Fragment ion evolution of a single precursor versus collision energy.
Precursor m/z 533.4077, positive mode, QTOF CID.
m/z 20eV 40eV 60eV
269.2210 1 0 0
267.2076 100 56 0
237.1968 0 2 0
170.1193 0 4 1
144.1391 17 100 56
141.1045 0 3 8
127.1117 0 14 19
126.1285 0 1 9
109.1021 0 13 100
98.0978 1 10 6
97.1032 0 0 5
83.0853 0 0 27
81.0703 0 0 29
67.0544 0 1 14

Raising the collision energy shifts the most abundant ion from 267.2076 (C15H27N2O2+) to 109.1021 (C8H13+).
{"adduct": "[2M+H]+", "formula": "C15H26N2O2", "smiles": "CC(C)C1OCCC1CNC(=O)NC1CC=CCC1", "name": "1-(cyclohex-3-en-1-yl)-3-{[(2R,3R)-2-(propan-2-yl)oxolan-3-yl]methyl}urea"}
